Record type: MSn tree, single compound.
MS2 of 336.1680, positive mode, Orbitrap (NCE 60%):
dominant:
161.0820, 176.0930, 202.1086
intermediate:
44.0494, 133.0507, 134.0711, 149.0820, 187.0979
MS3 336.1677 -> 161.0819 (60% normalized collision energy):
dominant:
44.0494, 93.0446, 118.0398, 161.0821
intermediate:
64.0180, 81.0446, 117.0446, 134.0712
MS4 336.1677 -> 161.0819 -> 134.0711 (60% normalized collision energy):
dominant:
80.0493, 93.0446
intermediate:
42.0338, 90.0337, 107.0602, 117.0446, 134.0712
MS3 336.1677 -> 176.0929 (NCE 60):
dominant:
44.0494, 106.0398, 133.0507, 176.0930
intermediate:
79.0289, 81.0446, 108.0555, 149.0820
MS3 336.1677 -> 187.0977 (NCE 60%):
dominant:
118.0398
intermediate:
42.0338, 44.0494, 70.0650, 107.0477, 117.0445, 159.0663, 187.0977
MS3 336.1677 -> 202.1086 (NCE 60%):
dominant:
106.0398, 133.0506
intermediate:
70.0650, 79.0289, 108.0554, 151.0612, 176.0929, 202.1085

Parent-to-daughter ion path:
C16H18N9+ -(C8H9N5)-> C8H9N4+ -(CHN)-> C7H8N3+
C16H18N9+ -(C8H8N4)-> C8H10N5+
C16H18N9+ -(C6H7N5)-> C10H11N4+
C16H18N9+ -(C6H6N4)-> C10H12N5+
What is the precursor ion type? [M+H]+. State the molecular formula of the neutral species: C16H17N9. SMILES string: Cn1cnc2c(N3CCN(c4ncnc5cc[nH]c45)CC3)ncnc21.
